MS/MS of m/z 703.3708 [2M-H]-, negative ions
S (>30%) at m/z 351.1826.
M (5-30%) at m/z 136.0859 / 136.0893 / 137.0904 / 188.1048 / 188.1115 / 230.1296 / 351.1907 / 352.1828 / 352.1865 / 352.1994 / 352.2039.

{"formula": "C20H24N4O2", "groups": "amide; benzene ring; piperidine; pyrazole", "smiles": "Cn1nc2c(c1NC(=O)C1CCN(C(=O)c3ccccc3)CC1)CCC2", "instrument": "Bruker timsTOF Pro 2", "collision_energy": "60 eV", "ccs": "271.1"}
